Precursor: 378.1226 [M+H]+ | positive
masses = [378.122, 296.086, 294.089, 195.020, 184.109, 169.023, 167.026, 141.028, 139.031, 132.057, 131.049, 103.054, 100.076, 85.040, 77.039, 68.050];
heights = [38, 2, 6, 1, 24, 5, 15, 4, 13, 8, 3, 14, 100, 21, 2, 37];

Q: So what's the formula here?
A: C18H20ClN3O4
Q: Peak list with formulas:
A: 294.089 C15H17ClNO3+; 184.109 C8H14N3O2+; 167.026 C9H8ClO+; 139.031 C8H8Cl+; 103.054 C8H7+; 100.076 C5H10NO+; 85.040 C3H5N2O+; 68.050 C4H6N+
Q: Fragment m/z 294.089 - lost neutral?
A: C3H4N2O
Q: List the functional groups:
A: amide; methoxy; benzene ring; pyrrolidine; aryl chloride
Q: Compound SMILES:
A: COC1CC(c2nnc(C)o2)N(C(=O)C2COc3ccc(Cl)cc3C2)C1
Q: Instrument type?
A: Bruker timsTOF Pro 2
Q: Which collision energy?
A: stepped 20/40/60 eV
Q: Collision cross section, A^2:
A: 182.6
